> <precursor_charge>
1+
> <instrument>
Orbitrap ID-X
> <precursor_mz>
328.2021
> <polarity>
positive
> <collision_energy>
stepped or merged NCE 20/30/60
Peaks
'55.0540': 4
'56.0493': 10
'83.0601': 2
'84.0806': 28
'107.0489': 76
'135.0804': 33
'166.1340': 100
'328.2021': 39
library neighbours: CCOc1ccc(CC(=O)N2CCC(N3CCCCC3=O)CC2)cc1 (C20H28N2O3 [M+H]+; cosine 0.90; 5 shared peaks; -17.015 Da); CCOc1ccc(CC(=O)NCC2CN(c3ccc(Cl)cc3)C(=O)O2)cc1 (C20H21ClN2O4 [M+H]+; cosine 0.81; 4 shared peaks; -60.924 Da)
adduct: [M+H]+
neutral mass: 327.1947
formula: C19H25N3O2
precursor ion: C19H26N3O2+
smiles: CCOc1ccc(CC(=O)N2CCC(c3ccnn3C)CC2)cc1
